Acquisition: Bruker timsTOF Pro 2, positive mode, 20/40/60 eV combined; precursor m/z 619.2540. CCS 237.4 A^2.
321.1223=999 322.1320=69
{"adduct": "[2M+Na]+", "formula": "C17H18N2O3"}
